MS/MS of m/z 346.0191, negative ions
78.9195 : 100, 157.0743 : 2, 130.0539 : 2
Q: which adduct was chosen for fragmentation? [M-H-H2O]-. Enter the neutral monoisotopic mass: 365.0375. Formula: C15H16BrN3O3. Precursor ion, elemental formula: C15H13BrN3O2-. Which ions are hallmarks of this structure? 78.9195 = bromide. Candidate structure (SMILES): Cc1cc(C(=O)N(CC(=O)O)Cc2cccc(Br)c2)n(C)n1. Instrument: Bruker timsTOF Pro 2. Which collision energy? 60 eV. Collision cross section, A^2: 170.5.
